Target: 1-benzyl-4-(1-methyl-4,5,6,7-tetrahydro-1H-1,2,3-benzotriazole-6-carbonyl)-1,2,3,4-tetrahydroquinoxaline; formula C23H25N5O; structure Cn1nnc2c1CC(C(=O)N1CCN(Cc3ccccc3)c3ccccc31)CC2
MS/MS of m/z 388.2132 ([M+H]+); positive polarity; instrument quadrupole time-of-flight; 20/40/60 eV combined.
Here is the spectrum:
Tall (30-100%):
388.215
Medium (5-30%):
91.055 108.082 133.077 134.084 136.087 224.132
Ion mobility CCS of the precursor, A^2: 189.8
